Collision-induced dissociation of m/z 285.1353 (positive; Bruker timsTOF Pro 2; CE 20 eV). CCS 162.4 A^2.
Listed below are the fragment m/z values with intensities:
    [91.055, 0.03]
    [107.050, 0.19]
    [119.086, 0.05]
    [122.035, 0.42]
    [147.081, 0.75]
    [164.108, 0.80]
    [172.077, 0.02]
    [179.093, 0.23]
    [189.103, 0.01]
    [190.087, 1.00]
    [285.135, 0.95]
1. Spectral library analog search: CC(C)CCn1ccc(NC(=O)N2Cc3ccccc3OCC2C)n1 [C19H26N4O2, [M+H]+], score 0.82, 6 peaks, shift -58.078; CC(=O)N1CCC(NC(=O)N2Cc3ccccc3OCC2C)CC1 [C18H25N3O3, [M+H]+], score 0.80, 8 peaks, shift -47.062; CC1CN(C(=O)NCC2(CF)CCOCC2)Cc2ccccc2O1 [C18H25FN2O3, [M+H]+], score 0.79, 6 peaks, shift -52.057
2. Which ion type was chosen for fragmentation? [M+H]+
3. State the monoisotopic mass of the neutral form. 284.1273
4. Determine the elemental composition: C15H16N4O2
5. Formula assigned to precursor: C15H17N4O2+
6. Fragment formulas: 190.087 C11H12NO2+, 164.108 C10H14NO+, 147.081 C10H11O+
7. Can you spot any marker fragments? 91.055 = benzyl/tropylium
8. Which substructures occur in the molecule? urea; benzene ring
9. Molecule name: 3-methyl-N-(pyridazin-3-yl)-2,3,4,5-tetrahydro-1,4-benzoxazepine-4-carboxamide
10. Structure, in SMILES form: CC1COc2ccccc2CN1C(=O)Nc1cccnn1
